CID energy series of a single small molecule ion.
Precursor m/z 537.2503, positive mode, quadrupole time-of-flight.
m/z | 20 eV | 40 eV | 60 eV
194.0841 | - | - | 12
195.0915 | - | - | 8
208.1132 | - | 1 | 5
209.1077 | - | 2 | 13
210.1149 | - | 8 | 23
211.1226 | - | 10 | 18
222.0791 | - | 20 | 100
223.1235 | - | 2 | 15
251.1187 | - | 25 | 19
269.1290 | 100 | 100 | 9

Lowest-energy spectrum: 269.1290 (C16H17N2O2+) on top. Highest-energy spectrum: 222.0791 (C14H10N2O+) on top.
adduct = [2M+H]+
fragments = 269.1290 C16H17N2O2+, 251.1187 C16H15N2O+, 223.1235 C15H15N2+, 222.0791 C14H10N2O+, 211.1226 C14H15N2+, 209.1077 C14H13N2+, 194.0841 C13H10N2+
formula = C16H16N2O2
smiles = CCn1c2ccccc2c2cc(NC(=O)CO)ccc21
name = N-(9-ethyl-9H-carbazol-3-yl)-2-hydroxyacetamide
